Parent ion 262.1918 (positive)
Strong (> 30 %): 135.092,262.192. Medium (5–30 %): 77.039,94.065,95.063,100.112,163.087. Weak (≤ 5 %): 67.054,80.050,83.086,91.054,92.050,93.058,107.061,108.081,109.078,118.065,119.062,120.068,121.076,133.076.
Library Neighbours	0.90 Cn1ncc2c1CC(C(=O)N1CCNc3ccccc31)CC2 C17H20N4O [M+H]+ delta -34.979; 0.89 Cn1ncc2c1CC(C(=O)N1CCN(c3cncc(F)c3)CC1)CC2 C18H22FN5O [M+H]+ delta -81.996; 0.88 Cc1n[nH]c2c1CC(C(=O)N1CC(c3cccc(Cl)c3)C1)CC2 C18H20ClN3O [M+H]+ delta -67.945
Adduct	[M+H]+
Formula	C15H23N3O
Fragments	163.087 C9H11N2O+, 135.092 C8H11N2+, 94.065 C6H8N+
Groups	amide; pyrazole
Smiles	Cc1n[nH]c2c1CC(C(=O)NCC1CCCC1)CC2
Instrument	Bruker timsTOF Pro 2
Collision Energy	stepped 20/40/60 eV
Ccs	171.8
